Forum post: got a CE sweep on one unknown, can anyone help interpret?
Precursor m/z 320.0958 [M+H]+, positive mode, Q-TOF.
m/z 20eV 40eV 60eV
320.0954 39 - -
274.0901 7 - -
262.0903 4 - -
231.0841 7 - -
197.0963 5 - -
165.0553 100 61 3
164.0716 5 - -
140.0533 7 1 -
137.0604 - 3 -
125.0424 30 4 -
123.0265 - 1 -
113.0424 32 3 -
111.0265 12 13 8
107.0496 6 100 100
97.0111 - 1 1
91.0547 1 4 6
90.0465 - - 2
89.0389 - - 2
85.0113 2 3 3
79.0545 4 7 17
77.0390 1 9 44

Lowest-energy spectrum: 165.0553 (C9H9O3+) on top. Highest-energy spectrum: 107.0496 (C7H7O+) on top.
FORMULA	C16H17NO4S
SMILES	CC(C(=O)NCc1cccc(OCC(=O)O)c1)c1cccs1
NAME	2-(3-{[2-(thiophen-2-yl)propanamido]methyl}phenoxy)acetic acid
